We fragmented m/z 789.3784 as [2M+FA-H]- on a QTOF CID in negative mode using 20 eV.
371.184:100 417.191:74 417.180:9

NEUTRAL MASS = 372.1910
FORMULA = C18H24N6O3
PRECURSOR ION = C37H49N12O8-
FRAGMENTS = 371.184 C18H23N6O3-
